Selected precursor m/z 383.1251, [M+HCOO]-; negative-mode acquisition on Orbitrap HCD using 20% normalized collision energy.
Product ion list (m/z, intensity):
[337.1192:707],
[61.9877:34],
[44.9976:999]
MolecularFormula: C19H18N2O4. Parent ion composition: C20H19N2O6-. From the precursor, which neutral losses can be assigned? CH2O2 (formic acid from the adduct) to 337.1192. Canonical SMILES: COc1cc(OC)cc(C(=O)NCc2cncc(-c3ccco3)c2)c1.
